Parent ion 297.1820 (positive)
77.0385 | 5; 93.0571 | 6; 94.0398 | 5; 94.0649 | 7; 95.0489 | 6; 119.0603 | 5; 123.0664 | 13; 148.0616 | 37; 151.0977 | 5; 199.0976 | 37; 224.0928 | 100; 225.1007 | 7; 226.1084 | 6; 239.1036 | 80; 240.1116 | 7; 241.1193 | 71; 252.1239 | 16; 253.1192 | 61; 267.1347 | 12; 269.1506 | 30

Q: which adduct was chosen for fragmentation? [M+H]+. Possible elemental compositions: C16H20N6 (-0.7 ppm), C18H23F3 (-1.6 ppm), C13H26F2N2OS (+4.5 ppm), C13H21FN6O (-4.6 ppm); 11 CHNOPSFCl formulas within 5 ppm. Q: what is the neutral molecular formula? C16H20N6. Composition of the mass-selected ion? C16H21N6+. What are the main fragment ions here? 253.1192 C13H13N6+; 241.1193 C12H13N6+; 239.1036 C12H11N6+; 224.0928 C12H10N5+; 148.0616 C6H6N5+. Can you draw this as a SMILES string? CCN(CC)c1nc(Nc2ccccc2)c2cnn(C)c2n1. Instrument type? Orbitrap ID-X. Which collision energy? NCE 60.
